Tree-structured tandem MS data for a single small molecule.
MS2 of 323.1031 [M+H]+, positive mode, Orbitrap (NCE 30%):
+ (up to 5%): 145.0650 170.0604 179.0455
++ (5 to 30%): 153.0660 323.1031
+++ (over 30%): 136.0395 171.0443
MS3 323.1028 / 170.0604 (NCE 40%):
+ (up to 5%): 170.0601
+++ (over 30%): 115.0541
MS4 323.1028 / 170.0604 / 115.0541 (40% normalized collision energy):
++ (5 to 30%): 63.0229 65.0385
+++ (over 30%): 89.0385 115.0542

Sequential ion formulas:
C18H15N2O4+, minus C7H7NO3 gives C11H8NO+, minus C2HNO gives C9H7+
Which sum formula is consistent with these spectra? C18H14N2O4
Assigned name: Dynasore
Compound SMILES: O=C(NN=Cc1ccc(O)c(O)c1)c1cc2ccccc2cc1O
